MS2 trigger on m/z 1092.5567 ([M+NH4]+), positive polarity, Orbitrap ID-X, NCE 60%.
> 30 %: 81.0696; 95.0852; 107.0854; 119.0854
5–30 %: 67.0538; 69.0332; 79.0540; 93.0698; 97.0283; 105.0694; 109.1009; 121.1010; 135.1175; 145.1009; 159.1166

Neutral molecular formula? C52H82O23. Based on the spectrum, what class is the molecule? Lipids and lipid-like molecules > Prenol lipids > Terpene glycosides. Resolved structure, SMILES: CC1(C)CCC2(C(=O)OC3OC(CO)C(O)C(O)C3O)C(O)CC3(C)C(=CCC4C5(C)CCC(OC6OC(C(=O)O)C(OC7OCC(O)C(O)C7O)C(OC7OCC(O)(CO)C7O)C6O)C(C)(C)C5CCC43C)C2C1.
